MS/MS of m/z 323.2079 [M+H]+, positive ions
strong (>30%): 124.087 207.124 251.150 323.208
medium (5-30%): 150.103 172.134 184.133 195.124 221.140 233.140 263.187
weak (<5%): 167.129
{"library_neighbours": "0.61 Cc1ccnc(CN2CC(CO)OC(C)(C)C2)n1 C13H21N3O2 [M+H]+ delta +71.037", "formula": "C16H26N4O3", "smiles": "Cc1cc(N2CCC(N3CC(CO)OC(C)(C)C3)C2=O)n(C)n1", "instrument": "Orbitrap ID-X", "collision_energy": "NCE 20%"}
